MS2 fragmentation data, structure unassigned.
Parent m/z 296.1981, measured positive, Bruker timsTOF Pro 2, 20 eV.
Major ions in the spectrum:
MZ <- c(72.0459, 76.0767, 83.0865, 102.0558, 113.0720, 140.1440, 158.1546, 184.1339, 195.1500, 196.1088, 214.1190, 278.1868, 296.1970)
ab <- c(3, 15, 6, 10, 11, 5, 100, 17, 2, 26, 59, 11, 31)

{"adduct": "[M+H]+", "neutral_mass": "295.1896", "precursor_ion": "C15H26N3O3+", "fragments": "214.1190 C9H16N3O3+, 196.1088 C9H14N3O2+, 158.1546 C9H20NO+", "formula": "C15H25N3O3", "rdbe": "5", "groups": "alcohol; urea", "smiles": "Cc1noc(C)c1NC(=O)N(CC(C)O)C1CCCCC1", "name": "1-cyclohexyl-3-(3,5-dimethyl-1,2-oxazol-4-yl)-1-(2-hydroxypropyl)urea"}
